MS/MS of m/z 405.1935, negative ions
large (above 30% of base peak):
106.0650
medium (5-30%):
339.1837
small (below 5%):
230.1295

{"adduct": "[M+HCOO]-", "formula": "C19H25FN4O2", "fragments": "230.1295 C13H16N3O-, 106.0650 C7H8N-", "groups": "amide; tertiary amine; pyridine; pyrrolidine", "smiles": "c1(C)ccc(CC(=O)NCC2CC(F)CN2Cc2c(C)noc2C)cn1", "instrument": "Bruker timsTOF Pro 2", "collision_energy": "40 eV", "ccs": "202.7"}
